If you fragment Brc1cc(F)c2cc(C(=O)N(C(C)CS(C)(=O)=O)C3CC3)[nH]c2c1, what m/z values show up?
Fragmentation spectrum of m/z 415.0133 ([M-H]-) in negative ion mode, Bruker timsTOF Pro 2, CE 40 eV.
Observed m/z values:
strong (>30%): 211.951 294.990
medium (5-30%): 78.919 78.986
weak (<5%): 63.964
Ion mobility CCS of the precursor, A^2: 184.0
